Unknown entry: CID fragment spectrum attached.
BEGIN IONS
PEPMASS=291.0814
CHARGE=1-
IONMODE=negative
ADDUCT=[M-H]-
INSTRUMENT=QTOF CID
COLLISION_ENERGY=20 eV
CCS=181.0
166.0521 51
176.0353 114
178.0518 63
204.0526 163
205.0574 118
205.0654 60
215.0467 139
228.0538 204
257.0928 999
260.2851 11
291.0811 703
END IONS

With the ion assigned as [M-H]-, the free molecule has mass 291.0814 + 1.0073 = 292.0887.
Formula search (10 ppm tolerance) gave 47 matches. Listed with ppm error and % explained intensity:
C14H16N2O3S +1.8 ppm, 99%
C12H18F2N2S2 +2.5 ppm, 93%
C9H17ClN6OS +4.7 ppm, 97%
C8H17N6O2PS +5.3 ppm, 91%
C9H16F4N2O2S +6.2 ppm, 96%
Alternative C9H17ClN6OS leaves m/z 166.0521 unexplained; C14H16N2O3S annotates it as C8H8NO3-.
Fragment-based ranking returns C14H16N2O3S; error = +1.8 ppm, RDBE = 8.
Explaining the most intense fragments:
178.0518 C9H8NO3-, loss of C5H7NS
166.0521 C8H8NO3-, loss of C6H7NS
Assign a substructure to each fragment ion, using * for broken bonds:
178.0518 *CN(C)C(=O)c1cc(O)cc(O)c1
166.0521 *N(C)C(=O)c1cc(O)cc(O)c1
Best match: CCc1cnc(CN(C)C(=O)c2cc(O)cc(O)c2)s1 [C14H16N2O3S]
